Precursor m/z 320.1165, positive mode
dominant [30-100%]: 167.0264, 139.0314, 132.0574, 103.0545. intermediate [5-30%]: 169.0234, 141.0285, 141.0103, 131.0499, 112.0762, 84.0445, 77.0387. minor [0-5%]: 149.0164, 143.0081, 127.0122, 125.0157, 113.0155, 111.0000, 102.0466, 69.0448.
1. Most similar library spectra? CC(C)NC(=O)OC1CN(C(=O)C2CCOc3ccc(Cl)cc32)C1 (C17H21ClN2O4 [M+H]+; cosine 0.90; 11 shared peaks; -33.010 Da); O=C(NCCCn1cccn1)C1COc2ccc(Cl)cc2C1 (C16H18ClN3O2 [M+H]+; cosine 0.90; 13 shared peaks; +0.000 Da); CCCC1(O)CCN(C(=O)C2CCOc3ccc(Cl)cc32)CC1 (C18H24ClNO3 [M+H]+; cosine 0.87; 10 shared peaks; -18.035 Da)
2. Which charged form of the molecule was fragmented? [M+H]+
3. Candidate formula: C16H18ClN3O2
4. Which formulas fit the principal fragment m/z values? 167.0264 C9H8ClO+; 139.0314 C8H8Cl+; 131.0499 C9H7O+; 103.0545 C8H7+; 77.0387 C6H5+
5. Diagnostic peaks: 125.0157 = chlorobenzyl, 77.0387 = phenyl
6. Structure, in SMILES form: O=C(NCCCn1ccnc1)C1COc2ccc(Cl)cc2C1
7. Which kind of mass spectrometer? Bruker timsTOF Pro 2
8. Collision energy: 60 eV
9. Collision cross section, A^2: 169.1
